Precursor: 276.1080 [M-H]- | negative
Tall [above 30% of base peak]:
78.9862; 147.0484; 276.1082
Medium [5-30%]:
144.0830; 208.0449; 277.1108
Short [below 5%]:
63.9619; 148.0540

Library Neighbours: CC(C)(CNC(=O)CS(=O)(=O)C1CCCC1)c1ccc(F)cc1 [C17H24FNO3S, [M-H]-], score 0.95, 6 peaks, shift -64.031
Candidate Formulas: C12H20FNO3S (+1.7 ppm), C9H19ClF3N3O (-5.8 ppm), C12H15N5O3 (-8.0 ppm); 17 CHNOPSFCl formulas within 10 ppm
Formula: C12H20FNO3S
Smiles: O=C(CS(=O)(=O)C1CCCC1)NC1CC(CF)C1
Name: 2-(cyclopentanesulfonyl)-N-[(1r,3r)-3-(fluoromethyl)cyclobutyl]acetamide
Instrument: Bruker timsTOF Pro 2
Collision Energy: 20 eV
Ccs: 165.7
